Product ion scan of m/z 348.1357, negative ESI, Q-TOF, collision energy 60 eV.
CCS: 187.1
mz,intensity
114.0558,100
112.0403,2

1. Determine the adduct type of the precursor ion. [M-H]-
2. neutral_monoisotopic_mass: 349.1426
3. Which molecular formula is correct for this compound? C20H19N3O3
4. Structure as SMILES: N#Cc1ccccc1-c1ccc(CNC(=O)N2CCC(C(=O)O)C2)cc1
